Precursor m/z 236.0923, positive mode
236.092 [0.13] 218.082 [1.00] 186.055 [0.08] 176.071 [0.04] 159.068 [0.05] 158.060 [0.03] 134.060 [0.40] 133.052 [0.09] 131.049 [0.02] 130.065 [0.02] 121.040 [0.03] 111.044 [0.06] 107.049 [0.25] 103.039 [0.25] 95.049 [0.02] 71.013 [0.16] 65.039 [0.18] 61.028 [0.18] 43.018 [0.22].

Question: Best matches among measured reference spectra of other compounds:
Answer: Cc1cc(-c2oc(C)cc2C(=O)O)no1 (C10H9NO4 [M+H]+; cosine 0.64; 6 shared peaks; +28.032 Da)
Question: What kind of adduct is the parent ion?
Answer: [M+H]+
Question: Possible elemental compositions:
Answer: C12H13NO4 (+2.4 ppm), C9H14FNO5 (-2.5 ppm), C13H9N5 (-3.3 ppm), C10H15F2NOS (+3.3 ppm)
Question: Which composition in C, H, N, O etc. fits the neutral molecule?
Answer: C12H13NO4
Question: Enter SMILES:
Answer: COC(=O)CC1CC(c2ccc(O)cc2)=NO1
Question: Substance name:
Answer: 3-(4-HYDROXYPHENYL)-4,5-DIHYDRO-5-ISOXAZOLE-ACETIC ACID METHYL ESTER
Question: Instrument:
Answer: Orbitrap ID-X
Question: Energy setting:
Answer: merged NCE 15/20/60
